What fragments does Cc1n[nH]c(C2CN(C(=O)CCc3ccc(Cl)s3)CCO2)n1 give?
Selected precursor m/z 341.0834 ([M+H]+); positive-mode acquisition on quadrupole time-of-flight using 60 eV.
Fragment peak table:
strong (>30%): 130.973 [C5H4ClS+]
medium (5-30%): 72.045 [C3H6NO+] 86.060 [C4H8NO+] 97.064 [C6H9O+] 98.072 [C4H8N3+] 109.012 [C6H5S+] 124.075 [C7H10NO+] 126.067 [C5H8N3O+]
weak (<5%): 84.056 [C3H6N3+] 87.000 110.072 [C5H8N3+]
